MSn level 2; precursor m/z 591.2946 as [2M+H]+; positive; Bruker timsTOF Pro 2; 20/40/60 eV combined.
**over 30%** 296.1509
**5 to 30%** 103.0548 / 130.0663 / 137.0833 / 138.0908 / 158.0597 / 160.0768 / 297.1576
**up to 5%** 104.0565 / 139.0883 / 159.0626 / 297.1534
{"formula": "C16H17N5O", "smiles": "Cc1nnc2n1CCN(Cc1coc(-c3ccccc3)n1)C2"}
